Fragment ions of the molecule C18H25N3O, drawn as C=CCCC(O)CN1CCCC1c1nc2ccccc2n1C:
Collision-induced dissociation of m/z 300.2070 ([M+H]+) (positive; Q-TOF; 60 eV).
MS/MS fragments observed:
strong (>30%): 70.0653 92.0498 133.0767 168.1387
medium (5-30%): 79.0545 81.0696 84.0810
weak (<5%): 77.0386 82.0651 83.0734 108.0810 118.0531 126.0910 150.1275
Collision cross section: 172.9
